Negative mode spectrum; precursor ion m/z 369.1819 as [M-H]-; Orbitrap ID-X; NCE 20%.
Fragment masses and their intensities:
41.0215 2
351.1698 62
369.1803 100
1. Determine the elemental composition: C21H26N2O4
2. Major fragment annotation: 351.1698 C21H23N2O3-
3. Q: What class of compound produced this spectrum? Organoheterocyclic compounds > Benzoxazines > Benzoxazinones
4. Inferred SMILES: Cc1ccccc1CC(C)(C)NCC(O)c1ccc(O)c2c1OCC(=O)N2
